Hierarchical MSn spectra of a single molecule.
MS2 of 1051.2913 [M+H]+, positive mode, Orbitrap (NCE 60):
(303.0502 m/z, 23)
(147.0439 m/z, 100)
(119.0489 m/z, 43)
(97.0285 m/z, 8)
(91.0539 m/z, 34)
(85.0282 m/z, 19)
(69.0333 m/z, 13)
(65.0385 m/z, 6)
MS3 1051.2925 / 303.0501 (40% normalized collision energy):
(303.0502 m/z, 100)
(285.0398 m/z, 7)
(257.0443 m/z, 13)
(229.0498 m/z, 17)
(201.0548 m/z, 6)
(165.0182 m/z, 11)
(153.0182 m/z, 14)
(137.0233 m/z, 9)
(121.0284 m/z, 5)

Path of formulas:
C47H55O27+, minus C32H44O20 gives C15H11O7+
{"formula": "C47H54O27", "class": "Flavonoid glycosides", "smiles": "CC1OC(OCC2OC(Oc3c(-c4ccc(O)c(O)c4)oc4cc(O)cc(O)c4c3=O)C(OC(=O)C=Cc3ccc(O)cc3)C(OC3OCC(O)C(O)C3O)C2O)C(O)C(OC2OC(CO)C(O)C(O)C2O)C1O", "name": "Camelliquercetiside A"}
